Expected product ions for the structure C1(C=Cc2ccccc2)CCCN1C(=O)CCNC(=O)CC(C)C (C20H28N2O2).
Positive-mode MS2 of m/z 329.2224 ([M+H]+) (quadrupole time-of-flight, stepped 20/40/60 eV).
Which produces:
70.0659 (6, C4H8N+), 72.0454 (2, C3H6NO+), 79.0546 (3, C6H7+), 85.0653 (12, C5H9O+), 91.0548 (50, C7H7+), 96.0817 (3, C6H10N+), 102.0921 (3, C5H12NO+), 114.0922 (10, C6H12NO+), 115.0551 (31, C9H7+), 128.0631 (6, C10H8+), 129.0708 (34, C10H9+), 141.1032 (3, C7H13N2O+), 142.0784 (5, C11H10+), 156.1027 (100, C8H14NO2+), 174.1287 (56, C12H16N+), 228.1389 (28, C15H18NO+), 245.1659 (60, C15H21N2O+), 329.2234 (49, C20H29N2O2+)
Ion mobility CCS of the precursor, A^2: 189.6
